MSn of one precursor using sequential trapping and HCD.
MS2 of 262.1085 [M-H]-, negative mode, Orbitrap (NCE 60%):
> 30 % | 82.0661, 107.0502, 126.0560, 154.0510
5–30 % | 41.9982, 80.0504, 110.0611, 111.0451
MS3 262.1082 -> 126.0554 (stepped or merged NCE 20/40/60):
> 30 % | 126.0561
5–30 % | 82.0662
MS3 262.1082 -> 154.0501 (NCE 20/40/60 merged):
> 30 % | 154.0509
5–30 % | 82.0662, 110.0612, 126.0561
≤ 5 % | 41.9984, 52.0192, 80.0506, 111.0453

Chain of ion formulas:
C14H16NO4- -(C8H8O2)-> C6H8NO2-
C14H16NO4- -(C7H8O)-> C7H8NO3-
Formula	C14H17NO4
Smiles	O=C(O)C1CCCCN1C(=O)OCc1ccccc1
Name	(S)-1-N-Cbz-Pipecolinic acid
